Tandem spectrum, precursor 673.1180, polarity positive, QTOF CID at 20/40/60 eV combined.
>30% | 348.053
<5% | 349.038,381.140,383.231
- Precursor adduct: [2M+Na]+
- Give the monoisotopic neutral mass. 325.0633
- Elemental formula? C15H11N5O2S
